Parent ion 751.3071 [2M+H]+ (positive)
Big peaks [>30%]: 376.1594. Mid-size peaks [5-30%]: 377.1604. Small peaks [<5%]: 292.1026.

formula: C18H19F2N5O2
instrument: Bruker timsTOF Pro 2
collision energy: 40 eV
ccs: 282.4
